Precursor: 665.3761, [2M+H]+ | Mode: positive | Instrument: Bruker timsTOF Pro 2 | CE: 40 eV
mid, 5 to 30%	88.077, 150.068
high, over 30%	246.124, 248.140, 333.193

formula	C17H24N4O3
groups	tertiary amine, pyridine, morpholine
smiles	CCC(C)Cc1nc(-c2cc(CN3CCOCC3)c[nH]c2=O)no1
name	3-[5-(2-methylbutyl)-1,2,4-oxadiazol-3-yl]-5-[(morpholin-4-yl)methyl]-1,2-dihydropyridin-2-one
